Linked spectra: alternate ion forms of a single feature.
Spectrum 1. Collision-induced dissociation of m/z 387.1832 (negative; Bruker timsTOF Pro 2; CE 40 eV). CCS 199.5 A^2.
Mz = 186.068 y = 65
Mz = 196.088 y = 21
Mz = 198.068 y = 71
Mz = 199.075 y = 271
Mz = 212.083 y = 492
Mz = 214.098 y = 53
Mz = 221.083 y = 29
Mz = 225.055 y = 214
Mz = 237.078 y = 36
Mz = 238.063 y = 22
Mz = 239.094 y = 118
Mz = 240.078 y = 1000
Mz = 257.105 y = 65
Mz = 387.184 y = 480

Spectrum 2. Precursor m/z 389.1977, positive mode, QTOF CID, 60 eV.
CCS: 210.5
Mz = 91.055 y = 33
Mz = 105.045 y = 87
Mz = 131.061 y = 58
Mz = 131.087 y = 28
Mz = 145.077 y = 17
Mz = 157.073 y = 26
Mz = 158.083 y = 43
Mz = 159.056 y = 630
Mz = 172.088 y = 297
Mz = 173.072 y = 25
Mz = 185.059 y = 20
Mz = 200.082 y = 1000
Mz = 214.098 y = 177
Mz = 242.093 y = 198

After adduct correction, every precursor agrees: 388.1905 from 387.1832 as [M-H]-, 388.1904 from 389.1977 as [M+H]+.
{"formula": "C23H24N4O2", "fragments": "from the [M-H]- precursor, 240.078 C13H10N3O2-; 239.094 C13H11N4O-; 225.055 C12H7N3O2-; 212.083 C12H10N3O-; 198.068 C11H8N3O-", "smiles": "Cc1nc(-c2ccncc2)[nH]c(=O)c1CCC(=O)NC1Cc2ccccc2C1C"}
